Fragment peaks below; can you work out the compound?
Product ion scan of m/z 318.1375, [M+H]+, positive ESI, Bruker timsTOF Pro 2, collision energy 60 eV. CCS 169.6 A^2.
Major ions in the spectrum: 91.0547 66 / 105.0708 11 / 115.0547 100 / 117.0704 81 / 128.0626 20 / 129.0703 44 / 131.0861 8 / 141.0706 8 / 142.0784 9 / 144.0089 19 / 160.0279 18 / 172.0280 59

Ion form [M+H]+; neutral M computed as 318.1375 - 1.0073 = 317.1302.
Accurate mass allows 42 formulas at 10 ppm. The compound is C17H20ClN3O (+2.3 ppm, 9 rings plus double bonds).
How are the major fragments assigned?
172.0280 C6H7ClN3O+, loss of C11H14
144.0089 C5H5ClN2O+, loss of C12H16N
129.0703 C10H9+, loss of C7H12ClN3O
128.0626 C10H8+, loss of C7H13ClN3O
117.0704 C9H9+, loss of C8H12ClN3O
115.0547 C9H7+, loss of C8H14ClN3O
91.0547 C7H7+, loss of C10H14ClN3O; benzyl/tropylium
Cleavage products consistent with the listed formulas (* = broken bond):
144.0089 *c1cnn(C)c(=O)c1Cl
117.0704 *c1ccccc1C(*)(C)C
115.0547 *c1ccccc1C(*)(C)C
91.0547 *Cc1ccccc1*
Top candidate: 4-chloro-5-(1,1-dimethyl-2,3,4,5-tetrahydro-1H-3-benzazepin-3-yl)-2-methyl-2,3-dihydropyridazin-3-one, C17H20ClN3O, SMILES Cn1ncc(N2CCc3ccccc3C(C)(C)C2)c(Cl)c1=O
